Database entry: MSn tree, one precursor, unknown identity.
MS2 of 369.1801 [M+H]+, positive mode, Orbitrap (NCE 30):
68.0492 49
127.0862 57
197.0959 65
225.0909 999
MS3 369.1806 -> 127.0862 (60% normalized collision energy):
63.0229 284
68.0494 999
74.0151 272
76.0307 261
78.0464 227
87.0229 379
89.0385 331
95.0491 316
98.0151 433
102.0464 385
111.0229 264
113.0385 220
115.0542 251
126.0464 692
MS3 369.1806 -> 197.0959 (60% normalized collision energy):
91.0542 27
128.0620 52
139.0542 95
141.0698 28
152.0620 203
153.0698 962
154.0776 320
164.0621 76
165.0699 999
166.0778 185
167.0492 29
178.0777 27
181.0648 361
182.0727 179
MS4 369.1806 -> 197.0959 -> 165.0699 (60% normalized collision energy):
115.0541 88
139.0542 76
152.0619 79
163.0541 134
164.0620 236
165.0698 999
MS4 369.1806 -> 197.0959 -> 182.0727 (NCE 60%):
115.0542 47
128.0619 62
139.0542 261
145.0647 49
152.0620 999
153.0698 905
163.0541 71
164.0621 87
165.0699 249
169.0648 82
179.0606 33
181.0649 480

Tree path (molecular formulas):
C21H25N2O4+ -(C15H14O3)-> C6H11N2O+
C21H25N2O4+ -(C7H12N2O3)-> C14H13O+ -(CH4O)-> C13H9+
C21H25N2O4+ -(C7H12N2O3)-> C14H13O+ -(CH3)-> C13H10O+
1. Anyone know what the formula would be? C21H24N2O4
2. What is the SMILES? COc1ccc(-c2ccccc2C)c(C(=O)N2CC(O)C(CC(N)=O)C2)c1
